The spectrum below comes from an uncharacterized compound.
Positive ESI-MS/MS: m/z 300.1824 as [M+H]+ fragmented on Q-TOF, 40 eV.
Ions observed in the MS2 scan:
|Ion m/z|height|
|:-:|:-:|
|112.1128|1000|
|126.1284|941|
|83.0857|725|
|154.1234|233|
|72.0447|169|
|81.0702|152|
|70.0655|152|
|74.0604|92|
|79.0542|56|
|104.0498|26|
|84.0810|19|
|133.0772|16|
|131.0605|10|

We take [M+H]+, so the intact neutral weighs 300.1824 - 1.0073 = 299.1751 Da.
17 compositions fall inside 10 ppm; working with C16H21N5O (+1.7 ppm; RDBE 9).
Main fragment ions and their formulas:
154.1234 C9H16NO+, loss of C7H6N4
126.1284 C8H16N+, loss of C8H6N4O
112.1128 C7H14N+, loss of C9H8N4O
83.0857 C6H11+, loss of C10H11N5O
72.0447 C3H6NO+, loss of C13H16N4
Structural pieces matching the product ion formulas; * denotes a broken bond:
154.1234 *CC(=O)N(C)C1CCCCC1
112.1128 *N(C)C1CCCCC1
83.0857 *C1CCCCC1
72.0447 *CC(=O)N(*)C
Structure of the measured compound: N-cyclohexyl-N-methyl-2-(5-phenyl-2H-1,2,3,4-tetrazol-2-yl)acetamide, C16H21N5O, c1cccc(-c2nnn(CC(=O)N(C)C3CCCCC3)n2)c1.
